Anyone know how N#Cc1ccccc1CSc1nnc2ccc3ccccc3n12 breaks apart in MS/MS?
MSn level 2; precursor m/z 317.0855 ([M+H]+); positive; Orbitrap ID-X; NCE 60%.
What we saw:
high [> 30 %]: 116.049 / 143.060 / 201.036
mid [5–30 %]: 91.054 / 134.060 / 155.060 / 200.028
low [≤ 5 %]: 89.038 / 129.057
